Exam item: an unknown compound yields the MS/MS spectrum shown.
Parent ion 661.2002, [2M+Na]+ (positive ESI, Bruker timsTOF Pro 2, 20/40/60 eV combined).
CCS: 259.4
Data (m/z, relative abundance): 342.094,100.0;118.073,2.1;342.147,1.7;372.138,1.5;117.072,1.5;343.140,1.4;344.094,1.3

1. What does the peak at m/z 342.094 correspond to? C15H12F3N5Na+
2. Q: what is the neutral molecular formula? C15H12F3N5
3. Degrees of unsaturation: 11
4. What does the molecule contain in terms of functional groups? benzene ring, pyrimidine, trifluoromethyl
5. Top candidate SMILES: FC(F)(F)c1cc(NCC2Cc3ccccc32)n2ncnc2n1
6. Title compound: N-({bicyclo[4.2.0]octa-1,3,5-trien-7-yl}methyl)-5-(trifluoromethyl)-[1,2,4]triazolo[1,5-a]pyrimidin-7-amine
